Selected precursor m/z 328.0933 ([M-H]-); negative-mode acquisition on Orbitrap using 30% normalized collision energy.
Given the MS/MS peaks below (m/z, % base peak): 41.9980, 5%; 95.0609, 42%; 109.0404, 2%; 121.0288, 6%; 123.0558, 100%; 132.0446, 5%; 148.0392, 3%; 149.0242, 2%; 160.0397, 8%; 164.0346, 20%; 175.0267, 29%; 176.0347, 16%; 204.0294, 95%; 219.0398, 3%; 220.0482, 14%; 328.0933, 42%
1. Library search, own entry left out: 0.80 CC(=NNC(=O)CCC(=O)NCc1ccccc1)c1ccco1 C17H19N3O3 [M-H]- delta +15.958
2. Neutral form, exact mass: 329.1012
3. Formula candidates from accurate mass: C16H15N3O5 (-1.8 ppm), C12H11F4N7 (-1.9 ppm), C9H17F6N3OS (+2.8 ppm); 27 CHNOPSFCl formulas within 5 ppm
4. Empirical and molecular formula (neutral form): C16H15N3O5
5. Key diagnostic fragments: 41.9980 = cyanate
6. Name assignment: N-(2-{2-[1-(2-furyl)ethylidene]hydrazino}-2-oxoethyl)-1,3-benzodioxole-5-carboxamide
7. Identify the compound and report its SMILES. CC(=NNC(=O)CNC(=O)c1ccc2c(c1)OCO2)c1ccco1
